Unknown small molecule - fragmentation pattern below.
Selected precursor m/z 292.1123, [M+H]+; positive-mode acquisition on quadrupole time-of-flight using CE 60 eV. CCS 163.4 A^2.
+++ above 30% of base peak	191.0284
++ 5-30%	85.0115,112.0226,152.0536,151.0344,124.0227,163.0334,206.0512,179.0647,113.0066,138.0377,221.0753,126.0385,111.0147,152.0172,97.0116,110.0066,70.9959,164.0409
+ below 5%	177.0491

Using [M+H]+, the arithmetic 292.1123 - 1.0073 gives 291.1050 Da for M.
10 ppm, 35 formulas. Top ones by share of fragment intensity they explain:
C6H19ClFN7OS +2.0 ppm, 58%
C14H17N3O2S +3.0 ppm, 95%
C9H18ClN7S +5.9 ppm, 91%
Of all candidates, C14H17N3O2S explains the product ions best (+3.0 ppm, RDBE 8).
Fragment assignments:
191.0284 C9H7N2OS+, loss of C5H11NO
163.0334 C8H7N2S+, loss of C6H11NO2
151.0344 C7H7N2S+, loss of C7H11NO2
124.0227 C6H6NS+, loss of C8H12N2O2
112.0226 C5H6NS+, loss of C9H12N2O2
Compound: 1-{3-[4-(3,5-dimethyl-1,2-oxazol-4-yl)-1,3-thiazol-2-yl]pyrrolidin-1-yl}ethan-1-one. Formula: C14H17N3O2S. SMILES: CC(=O)N1CCC(c2nc(-c3c(C)noc3C)cs2)C1.
